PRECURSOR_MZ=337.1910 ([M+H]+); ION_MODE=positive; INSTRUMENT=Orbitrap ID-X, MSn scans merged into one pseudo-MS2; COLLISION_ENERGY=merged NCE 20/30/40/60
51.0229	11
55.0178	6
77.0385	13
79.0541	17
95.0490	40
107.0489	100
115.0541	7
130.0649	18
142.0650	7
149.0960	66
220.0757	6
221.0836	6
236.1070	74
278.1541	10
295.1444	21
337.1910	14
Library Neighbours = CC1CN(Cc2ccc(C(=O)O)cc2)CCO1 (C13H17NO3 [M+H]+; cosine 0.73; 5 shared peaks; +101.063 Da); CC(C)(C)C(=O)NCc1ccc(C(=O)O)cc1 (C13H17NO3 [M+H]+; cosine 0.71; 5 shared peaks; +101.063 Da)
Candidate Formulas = C21H24N2O2 (-0.2 ppm), C13H25F5N2O2 (+0.3 ppm), C16H24F4N2O (+3.7 ppm); 15 CHNOPSFCl formulas within 5 ppm
Formula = C21H24N2O2
Fragments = 149.0960 C10H13O+, 107.0489 C7H7O+, 95.0490 C6H7O+
Groups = amide; benzene ring; indole
Smiles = CC(C)Oc1cccc(CN(C)C(=O)Cc2c[nH]c3ccccc23)c1
